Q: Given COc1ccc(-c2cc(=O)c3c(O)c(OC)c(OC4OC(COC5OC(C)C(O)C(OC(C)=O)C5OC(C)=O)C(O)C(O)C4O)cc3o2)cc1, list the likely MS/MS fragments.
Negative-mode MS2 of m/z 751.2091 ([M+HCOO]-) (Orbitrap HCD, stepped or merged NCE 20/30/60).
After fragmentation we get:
461.0896	15
379.1185	4
313.1416	5
313.0700	100	C17H13O6-
298.0469	23	C16H10O6-
297.0388	6	C16H9O6-
283.0234	45
269.0439	4	C15H9O5-
122.0371	4	C7H6O2-
